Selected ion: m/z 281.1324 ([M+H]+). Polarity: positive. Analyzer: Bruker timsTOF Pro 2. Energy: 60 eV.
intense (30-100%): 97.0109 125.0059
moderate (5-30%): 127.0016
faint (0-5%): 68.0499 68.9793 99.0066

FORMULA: C14H20N2O2S
SMILES: Cc1cscc1C(=O)N1CCC(N2CCOCC2)C1
